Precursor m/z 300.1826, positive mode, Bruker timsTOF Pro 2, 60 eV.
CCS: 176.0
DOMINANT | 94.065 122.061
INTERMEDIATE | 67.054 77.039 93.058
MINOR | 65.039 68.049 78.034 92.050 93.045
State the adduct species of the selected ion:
[M+H]+
Determine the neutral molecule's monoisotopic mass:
299.1746
Precursor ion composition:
C16H22N5O+
Major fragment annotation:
122.061 C7H8NO+, 94.065 C6H8N+, 93.058 C6H7N+, 78.034 C5H4N+, 77.039 C6H5+
Which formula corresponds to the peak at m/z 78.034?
C5H4N+
Which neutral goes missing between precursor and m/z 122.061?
C9H14N4
Proposed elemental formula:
C16H21N5O
What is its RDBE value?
9
What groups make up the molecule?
amide
Proposed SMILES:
Cc1ccc(C(=O)NCc2nnc(C3CC3)n2C2CC2)n1C
